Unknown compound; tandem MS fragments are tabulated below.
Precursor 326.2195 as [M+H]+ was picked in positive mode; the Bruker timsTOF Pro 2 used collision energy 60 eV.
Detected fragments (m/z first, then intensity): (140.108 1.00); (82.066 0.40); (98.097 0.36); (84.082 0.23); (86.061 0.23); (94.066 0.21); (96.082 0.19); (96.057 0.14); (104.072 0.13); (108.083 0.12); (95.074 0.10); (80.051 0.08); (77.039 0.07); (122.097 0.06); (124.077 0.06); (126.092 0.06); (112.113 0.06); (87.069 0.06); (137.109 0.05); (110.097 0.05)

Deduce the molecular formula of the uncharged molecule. C15H27N5O3. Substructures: amide, tertiary amine, morpholine. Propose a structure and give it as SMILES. CN(C)C(=O)COCC1CN(Cc2cnnn2C)CC(C)(C)O1.
